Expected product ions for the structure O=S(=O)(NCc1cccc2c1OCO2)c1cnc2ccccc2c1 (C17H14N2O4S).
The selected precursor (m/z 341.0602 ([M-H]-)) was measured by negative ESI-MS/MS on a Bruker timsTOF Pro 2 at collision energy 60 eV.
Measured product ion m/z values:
strong (>30%): 91.0196 [C6H3O-] 128.0509 [C9H6N-]
medium (5-30%): 63.9621 [O2S-] 93.0354 [C6H5O-] 116.0520 [C8H6N-] 121.0297 [C7H5O2-] 142.0296 143.0609 144.0445 158.0061 [C9H4NS-]
weak (<5%): 144.0479 147.0134 147.0157 [C8H5NS-]
